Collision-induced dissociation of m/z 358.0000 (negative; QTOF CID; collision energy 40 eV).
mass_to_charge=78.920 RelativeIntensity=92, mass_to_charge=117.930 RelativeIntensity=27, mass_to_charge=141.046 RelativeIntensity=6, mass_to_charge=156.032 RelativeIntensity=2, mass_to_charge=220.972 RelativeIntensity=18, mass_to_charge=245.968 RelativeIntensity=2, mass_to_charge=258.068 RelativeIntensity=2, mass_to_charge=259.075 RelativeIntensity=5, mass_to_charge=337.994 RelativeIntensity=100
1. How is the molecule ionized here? [M-H]-
2. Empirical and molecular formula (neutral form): C16H11BrFN3O
3. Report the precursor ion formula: C16H10BrFN3O-
4. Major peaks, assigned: 337.994 C16H9BrN3O-, 259.075 C16H9N3O-, 220.972 C9H6BrN2-, 141.046 C9H5N2-, 78.920 Br-
5. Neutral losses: FH (hydrogen fluoride) to 337.994
6. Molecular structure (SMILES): O=C(Nc1ccccc1F)c1[nH]nc(-c2ccccc2)c1Br
7. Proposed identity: 4-bromo-N-(2-fluorophenyl)-3-phenyl-1H-pyrazole-5-carboxamide
